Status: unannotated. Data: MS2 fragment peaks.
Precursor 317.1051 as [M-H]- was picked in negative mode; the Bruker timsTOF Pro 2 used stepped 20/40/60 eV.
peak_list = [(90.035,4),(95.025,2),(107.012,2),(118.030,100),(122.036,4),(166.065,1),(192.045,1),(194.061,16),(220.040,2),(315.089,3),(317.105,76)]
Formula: C18H14N4O2
Smiles: Cn1cc(NC(=O)c2cccc(Oc3ccc(C#N)cc3)c2)cn1
